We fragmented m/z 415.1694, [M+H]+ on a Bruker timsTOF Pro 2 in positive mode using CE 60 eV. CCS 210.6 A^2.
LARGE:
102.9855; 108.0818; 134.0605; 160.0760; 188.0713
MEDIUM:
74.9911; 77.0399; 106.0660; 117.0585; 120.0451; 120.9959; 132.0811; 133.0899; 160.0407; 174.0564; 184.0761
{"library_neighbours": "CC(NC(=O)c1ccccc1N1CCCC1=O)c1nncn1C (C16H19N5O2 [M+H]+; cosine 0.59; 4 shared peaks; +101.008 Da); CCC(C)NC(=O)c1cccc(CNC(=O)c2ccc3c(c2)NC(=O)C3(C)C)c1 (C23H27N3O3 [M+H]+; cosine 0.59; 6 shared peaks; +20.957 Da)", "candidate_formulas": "C18H29ClF2O6 (+0.1 ppm), C22H26N2O4S (+1.9 ppm), C14H31ClN6O2S2 (-4.2 ppm), C18H36ClO2PS2 (+9.3 ppm); 155 CHNOPSFCl formulas within 10 ppm", "formula": "C22H26N2O4S", "smiles": "Cc1ccc(C(=O)Nc2ccccc2)cc1NC(=O)CCS(=O)(=O)C1CCCC1", "name": "3-[3-(cyclopentanesulfonyl)propanamido]-4-methyl-N-phenylbenzamide"}
